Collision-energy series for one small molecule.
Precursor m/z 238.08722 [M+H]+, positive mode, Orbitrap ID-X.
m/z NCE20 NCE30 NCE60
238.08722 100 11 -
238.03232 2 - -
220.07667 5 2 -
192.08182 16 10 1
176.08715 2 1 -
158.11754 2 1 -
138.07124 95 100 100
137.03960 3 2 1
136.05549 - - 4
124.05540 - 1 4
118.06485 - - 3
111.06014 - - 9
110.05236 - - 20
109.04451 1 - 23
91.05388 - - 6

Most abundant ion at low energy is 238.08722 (C12H13FNO3+); at high energy it is 138.07124 (C8H9FN+).
Assign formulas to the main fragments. 192.08182 C11H11FNO+; 138.07124 C8H9FN+; 110.05236 C7H7F+; 109.04451 C7H6F+
Molecular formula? C12H12FNO3
Give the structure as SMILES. Cc1ccc(N2CC(C(=O)O)CC2=O)cc1F
Known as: 1-(3-fluoro-4-methylphenyl)-5-oxopyrrolidine-3-carboxylic acid
